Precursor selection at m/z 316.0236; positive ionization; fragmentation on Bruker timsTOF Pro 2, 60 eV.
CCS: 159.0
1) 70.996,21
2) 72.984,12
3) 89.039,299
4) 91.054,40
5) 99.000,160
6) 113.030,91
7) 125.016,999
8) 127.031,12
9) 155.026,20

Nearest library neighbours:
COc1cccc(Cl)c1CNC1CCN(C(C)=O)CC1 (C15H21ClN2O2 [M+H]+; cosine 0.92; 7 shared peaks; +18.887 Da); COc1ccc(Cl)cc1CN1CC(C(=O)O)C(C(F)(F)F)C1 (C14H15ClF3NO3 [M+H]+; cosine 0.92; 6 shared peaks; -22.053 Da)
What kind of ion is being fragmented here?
[M+H]+
Candidate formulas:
C16H7F2NO2S (-0.7 ppm), C12H6N5O4P (+1.9 ppm), C13H14ClNO2S2 (+2.8 ppm), C19H9NS2 (-4.2 ppm), C7H11Cl2N5O5 (+8.3 ppm); 77 CHNOPSFCl formulas within 10 ppm
Molecular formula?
C13H14ClNO2S2
MS2 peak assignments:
125.016 C7H6Cl+; 113.030 C5H7NS+; 99.000 C5H4Cl+; 91.054 C7H7+; 89.039 C7H5+
Diagnostic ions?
125.016 = chlorobenzyl, 91.054 = benzyl/tropylium
Resolved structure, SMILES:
COc1ccc(Cl)cc1CS(=O)Cc1csc(C)n1
Identify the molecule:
4-{[(5-chloro-2-methoxyphenyl)methanesulfinyl]methyl}-2-methyl-1,3-thiazole
